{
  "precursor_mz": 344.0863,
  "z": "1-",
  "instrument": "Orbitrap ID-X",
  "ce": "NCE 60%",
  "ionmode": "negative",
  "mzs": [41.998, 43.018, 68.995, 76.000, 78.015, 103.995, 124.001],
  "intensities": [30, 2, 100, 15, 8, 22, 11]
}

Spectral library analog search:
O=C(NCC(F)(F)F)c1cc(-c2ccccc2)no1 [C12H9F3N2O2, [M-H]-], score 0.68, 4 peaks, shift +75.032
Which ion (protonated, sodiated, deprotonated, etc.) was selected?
[M-H]-
Mass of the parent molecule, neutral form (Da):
345.0936
Proposed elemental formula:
C14H14F3N3O4
Assign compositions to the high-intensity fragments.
103.995 C3F2NO-; 78.015 C2H2F2N-; 76.000 C2F2N-; 68.995 CF3-; 41.998 CNO-
Identify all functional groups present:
imide, urea, carbamate, benzene ring, trifluoromethyl
Suggested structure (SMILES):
FC(F)(F)C1(NC(=O)OCC)NC(=O)N(c2ccc(C)cc2)C1=O
